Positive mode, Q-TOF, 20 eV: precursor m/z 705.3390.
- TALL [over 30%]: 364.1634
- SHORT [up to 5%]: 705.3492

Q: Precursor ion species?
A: [2M+Na]+
Q: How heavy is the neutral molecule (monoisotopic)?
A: 341.1739
Q: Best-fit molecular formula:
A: C19H23N3O3
